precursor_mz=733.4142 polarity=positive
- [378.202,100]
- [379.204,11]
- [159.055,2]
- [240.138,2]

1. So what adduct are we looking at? [2M+Na]+
2. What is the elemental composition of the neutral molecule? C18H25N7O
3. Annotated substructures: amide; pyrrolidine; pyrimidine
4. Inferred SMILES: CCc1nccc(NC2CCN(c3nc(C(=O)NC)nc(C)c3C)C2)n1
5. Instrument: Bruker timsTOF Pro 2
6. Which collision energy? 60 eV
7. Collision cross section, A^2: 260.2
